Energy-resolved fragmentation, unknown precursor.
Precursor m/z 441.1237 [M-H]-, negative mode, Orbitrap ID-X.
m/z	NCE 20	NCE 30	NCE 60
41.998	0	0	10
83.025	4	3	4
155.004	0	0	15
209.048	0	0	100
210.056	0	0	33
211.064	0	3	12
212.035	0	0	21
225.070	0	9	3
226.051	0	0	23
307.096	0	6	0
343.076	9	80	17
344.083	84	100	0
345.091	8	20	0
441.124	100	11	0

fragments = 345.091 C17H17N2O4S-, 344.083 C17H16N2O4S-, 343.076 C17H15N2O4S-, 210.056 C13H8NO2-, 41.998 CNO-
formula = C21H22N4O5S
smiles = n1oc(C)nc1COc1ccc(C(=O)Nc2ccc(S(=O)(=O)N(C)C3CC3)cc2)cc1
